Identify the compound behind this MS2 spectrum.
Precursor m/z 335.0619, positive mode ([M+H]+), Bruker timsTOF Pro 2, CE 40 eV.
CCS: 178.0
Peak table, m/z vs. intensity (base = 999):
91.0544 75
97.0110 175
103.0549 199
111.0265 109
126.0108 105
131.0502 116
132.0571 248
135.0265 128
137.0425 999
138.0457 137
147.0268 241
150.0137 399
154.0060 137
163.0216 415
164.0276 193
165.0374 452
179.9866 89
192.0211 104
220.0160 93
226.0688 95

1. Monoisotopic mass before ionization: 334.0543
2. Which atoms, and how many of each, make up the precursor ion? C16H16ClN2O2S+
3. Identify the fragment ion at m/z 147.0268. C9H7S+
4. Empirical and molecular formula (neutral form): C16H15ClN2O2S
5. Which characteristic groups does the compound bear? amide; benzene ring; thiophene; aryl chloride
6. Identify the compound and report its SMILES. Cc1ccc(C2CC2C(=O)Nc2ccc(Cl)c(C(N)=O)c2)s1
